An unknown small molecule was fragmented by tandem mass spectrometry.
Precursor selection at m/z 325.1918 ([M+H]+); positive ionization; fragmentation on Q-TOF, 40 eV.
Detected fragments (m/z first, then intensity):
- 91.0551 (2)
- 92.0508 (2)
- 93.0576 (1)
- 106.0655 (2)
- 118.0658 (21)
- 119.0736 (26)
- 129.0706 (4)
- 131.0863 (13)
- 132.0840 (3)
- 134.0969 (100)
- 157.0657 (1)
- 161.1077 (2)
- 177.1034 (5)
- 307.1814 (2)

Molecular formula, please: C20H24N2O2
Annotated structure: CC(CCc1ccncc1)NC(=O)C1(O)CCc2ccccc2C1
